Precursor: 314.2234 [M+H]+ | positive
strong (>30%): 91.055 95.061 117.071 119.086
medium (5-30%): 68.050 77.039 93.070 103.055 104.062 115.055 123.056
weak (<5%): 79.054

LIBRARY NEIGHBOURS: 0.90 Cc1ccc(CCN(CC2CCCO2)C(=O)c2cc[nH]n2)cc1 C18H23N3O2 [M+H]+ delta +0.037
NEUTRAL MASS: 313.2154
CANDIDATE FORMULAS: C19H27N3O (+2.3 ppm), C9H25F2N9O (+3.5 ppm), C18H32ClNO (-3.6 ppm); 11 CHNOPSFCl formulas within 10 ppm
FORMULA: C19H27N3O
SMILES: Cc1ccccc1C(C)N(CC(C)C)C(=O)Cc1cnn(C)c1
NAME: 2-(1-methyl-1H-pyrazol-4-yl)-N-[1-(2-methylphenyl)ethyl]-N-(2-methylpropyl)acetamide
INSTRUMENT: Bruker timsTOF Pro 2
COLLISION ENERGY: 60 eV
CCS: 183.2
